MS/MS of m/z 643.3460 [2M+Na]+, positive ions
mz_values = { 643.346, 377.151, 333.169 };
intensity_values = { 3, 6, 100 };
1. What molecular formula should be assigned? C18H22N4O
2. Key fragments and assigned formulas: 333.169 C18H22N4NaO+
3. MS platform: Bruker timsTOF Pro 2
4. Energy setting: 20 eV
5. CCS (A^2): 244.0
